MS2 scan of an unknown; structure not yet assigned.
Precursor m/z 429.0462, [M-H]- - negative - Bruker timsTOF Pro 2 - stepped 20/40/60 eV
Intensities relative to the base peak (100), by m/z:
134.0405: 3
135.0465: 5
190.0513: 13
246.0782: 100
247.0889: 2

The [M-H]- assignment implies a neutral mass of 429.0462 + 1.0073 = 430.0535 Da.
The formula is C20H19BrN2O4 (+1.5 ppm, RDBE 12).
Major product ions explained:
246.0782 C13H12NO4-, loss of C7H6BrN
190.0513 C10H8NO3-, loss of C10H10BrNO
135.0465 C8H7O2-, loss of C12H11BrN2O2
Candidate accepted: c1(N2CC(C(=O)NCc3ccc(C(=O)OC)cc3)CC2=O)ccc(Br)cc1, C20H19BrN2O4.
